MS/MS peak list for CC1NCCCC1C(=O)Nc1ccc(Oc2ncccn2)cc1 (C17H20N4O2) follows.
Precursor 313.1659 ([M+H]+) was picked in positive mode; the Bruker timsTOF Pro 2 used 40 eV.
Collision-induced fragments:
#MZ, Height
82.0657, 5
98.0969, 58
126.0919, 15
145.0765, 6
186.0668, 100
188.0825, 16
214.0616, 8
270.1245, 25
Collision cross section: 182.5
